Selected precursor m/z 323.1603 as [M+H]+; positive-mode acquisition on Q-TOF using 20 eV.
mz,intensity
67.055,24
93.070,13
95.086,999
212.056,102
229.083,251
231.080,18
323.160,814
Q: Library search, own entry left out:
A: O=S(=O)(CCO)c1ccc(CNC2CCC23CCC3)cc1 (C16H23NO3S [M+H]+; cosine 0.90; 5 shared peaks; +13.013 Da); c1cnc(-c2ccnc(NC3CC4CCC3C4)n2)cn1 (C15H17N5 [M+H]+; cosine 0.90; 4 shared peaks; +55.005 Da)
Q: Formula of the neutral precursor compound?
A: C14H24F2N2O2S
Q: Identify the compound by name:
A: N-[(1-difluoromethanesulfonylpiperidin-4-yl)methyl]bicyclo[3.1.1]heptan-2-amine
Q: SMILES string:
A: O=S(=O)(C(F)F)N1CCC(CNC2CCC3CC2C3)CC1
